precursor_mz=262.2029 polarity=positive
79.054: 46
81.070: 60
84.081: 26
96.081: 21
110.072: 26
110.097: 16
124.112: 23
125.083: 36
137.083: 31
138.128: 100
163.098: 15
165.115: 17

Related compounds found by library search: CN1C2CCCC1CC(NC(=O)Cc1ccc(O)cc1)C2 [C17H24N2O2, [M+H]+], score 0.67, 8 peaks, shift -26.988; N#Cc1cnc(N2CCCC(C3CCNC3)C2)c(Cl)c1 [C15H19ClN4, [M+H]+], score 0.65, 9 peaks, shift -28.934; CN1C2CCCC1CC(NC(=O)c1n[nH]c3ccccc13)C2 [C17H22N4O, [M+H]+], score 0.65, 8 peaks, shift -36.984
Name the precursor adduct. [M+H]+
exact_mass_neutral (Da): 261.1953
Formula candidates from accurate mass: C14H23N5 (+1.1 ppm), C11H24FN5O (-3.3 ppm), C13H28ClN3 (-5.9 ppm), C13H27NO4 (+6.2 ppm)
What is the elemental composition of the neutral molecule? C14H23N5
Which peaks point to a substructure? 84.081 = tetrahydropyridinium (piperidine type)
Substructure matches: tertiary amine, piperidine
Best-matching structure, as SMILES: Cc1nnc(NCC2CCCCN2C2CC2)nc1C
Instrument: Bruker timsTOF Pro 2
Collision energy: 40 eV
Collision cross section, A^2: 160.5
